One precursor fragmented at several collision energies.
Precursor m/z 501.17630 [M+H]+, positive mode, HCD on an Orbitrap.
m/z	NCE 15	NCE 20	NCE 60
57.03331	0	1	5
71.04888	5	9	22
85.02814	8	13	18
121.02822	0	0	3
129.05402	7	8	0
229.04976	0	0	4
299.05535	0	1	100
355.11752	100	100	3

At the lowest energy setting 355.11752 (C20H19O6+) is the base peak; at the highest, 299.05535 (C16H11O6+) is.
1. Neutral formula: C26H28O10
2. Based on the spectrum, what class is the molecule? Phenylpropanoids and polyketides / Flavonoids
3. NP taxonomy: Shikimates and Phenylpropanoids / Flavonoids
4. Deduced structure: O=c1c(OC2OC(C)C(O)C(O)C2O)c(-c2ccc(O)cc2)oc2c(CC=C(C)C)c(O)cc(O)c12
5. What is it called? Baohuoside II
6. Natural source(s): Epimedium sagittatum, Epimedium wushanense, Epimedium pubescens, Epimedium grandiflorum, among others
